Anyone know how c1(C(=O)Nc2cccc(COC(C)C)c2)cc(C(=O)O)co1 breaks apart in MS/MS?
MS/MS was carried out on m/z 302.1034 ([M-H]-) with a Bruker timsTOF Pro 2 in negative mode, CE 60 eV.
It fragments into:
- above 30% of base peak: 129.0587,188.1079
- 5-30%: 103.0425,105.0586,106.0666,116.0514,120.0451,128.0515,144.0453,164.1080
- below 5%: 92.0513
